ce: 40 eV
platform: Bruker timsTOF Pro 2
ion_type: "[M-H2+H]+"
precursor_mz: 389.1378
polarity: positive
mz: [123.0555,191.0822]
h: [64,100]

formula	C19H23ClN4O3
smiles	O1CCC(C(=O)N(C)CC(=O)Nc2cccc(Cl)c2)C1c1cnn(C)c1C
